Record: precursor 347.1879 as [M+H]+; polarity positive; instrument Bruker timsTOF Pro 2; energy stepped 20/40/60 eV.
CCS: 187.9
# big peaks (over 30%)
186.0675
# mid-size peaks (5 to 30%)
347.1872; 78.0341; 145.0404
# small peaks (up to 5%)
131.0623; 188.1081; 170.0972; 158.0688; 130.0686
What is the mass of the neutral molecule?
346.1794
Top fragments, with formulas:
186.0675 C10H8N3O+, 145.0404 C8H5N2O+, 78.0341 C5H4N+
Candidate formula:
C21H22N4O
Index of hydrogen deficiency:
13
Report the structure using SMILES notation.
c1cccnc1-n1ncc(C(=O)N2CCc3cc(C)cc(C)c3C2)c1C
